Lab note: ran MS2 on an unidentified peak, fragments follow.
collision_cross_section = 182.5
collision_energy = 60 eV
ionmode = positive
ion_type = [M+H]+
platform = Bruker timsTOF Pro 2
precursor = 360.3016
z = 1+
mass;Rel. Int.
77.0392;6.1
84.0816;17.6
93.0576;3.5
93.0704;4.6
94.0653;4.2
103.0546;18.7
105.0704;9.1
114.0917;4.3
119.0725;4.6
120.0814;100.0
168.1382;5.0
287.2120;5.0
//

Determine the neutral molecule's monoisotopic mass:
359.2937
State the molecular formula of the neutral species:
C22H37N3O
Rings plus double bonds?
6
Can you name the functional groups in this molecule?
amide, tertiary amine, aniline nitrogen, benzene ring, piperidine
SMILES:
CCN(CC)CCc1ccc(NC2CCN(C(=O)C(C)(C)C)CC2)cc1
